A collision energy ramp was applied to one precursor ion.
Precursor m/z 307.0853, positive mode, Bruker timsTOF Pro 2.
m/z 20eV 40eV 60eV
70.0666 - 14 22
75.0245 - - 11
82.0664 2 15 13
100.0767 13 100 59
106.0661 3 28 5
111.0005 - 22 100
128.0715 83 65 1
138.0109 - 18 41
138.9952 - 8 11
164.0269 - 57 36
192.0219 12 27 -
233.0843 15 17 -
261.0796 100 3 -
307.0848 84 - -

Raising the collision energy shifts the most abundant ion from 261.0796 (C14H14ClN2O+) to 111.0005 (C6H4Cl+).
ADDUCT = [M+H]+
FORMULA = C15H15ClN2O3
SMILES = O=C(O)C1CCCN1Cc1cc(-c2ccc(Cl)cc2)no1
